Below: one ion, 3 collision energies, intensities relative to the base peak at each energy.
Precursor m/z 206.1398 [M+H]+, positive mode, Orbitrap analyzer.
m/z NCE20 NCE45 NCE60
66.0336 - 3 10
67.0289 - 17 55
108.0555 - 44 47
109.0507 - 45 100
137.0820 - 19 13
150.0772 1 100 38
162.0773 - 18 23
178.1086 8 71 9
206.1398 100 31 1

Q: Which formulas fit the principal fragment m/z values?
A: 178.1086 C8H12N5+; 162.0773 C7H8N5+; 150.0772 C6H8N5+
Q: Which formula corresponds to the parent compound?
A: C10H15N5
Q: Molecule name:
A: trapidil
Q: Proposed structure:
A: CCN(CC)c1cc(C)nc2ncnn12
